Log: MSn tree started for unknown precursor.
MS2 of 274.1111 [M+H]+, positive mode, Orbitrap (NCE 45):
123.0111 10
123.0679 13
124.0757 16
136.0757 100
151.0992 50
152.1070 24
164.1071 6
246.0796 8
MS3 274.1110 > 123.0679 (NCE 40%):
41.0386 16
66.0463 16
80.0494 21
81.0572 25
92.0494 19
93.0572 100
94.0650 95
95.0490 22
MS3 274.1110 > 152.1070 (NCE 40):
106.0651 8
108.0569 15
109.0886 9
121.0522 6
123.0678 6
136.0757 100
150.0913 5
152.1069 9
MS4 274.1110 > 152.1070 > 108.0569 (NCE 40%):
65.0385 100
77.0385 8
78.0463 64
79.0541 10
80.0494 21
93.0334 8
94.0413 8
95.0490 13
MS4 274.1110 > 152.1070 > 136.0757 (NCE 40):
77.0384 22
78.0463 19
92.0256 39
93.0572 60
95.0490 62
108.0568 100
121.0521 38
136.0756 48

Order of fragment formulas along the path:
C12H20NO4S+ -(C5H11O3S)-> C7H9NO+
C12H20NO4S+ -(C3H6O3S)-> C9H14NO+ -(C2H6N)-> C7H8O+
C12H20NO4S+ -(C3H6O3S)-> C9H14NO+ -(CH4)-> C8H10NO+
1. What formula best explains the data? C12H19NO4S
2. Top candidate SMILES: O(C)c1cccc(N(CC)CCCS(=O)(=O)O)c1
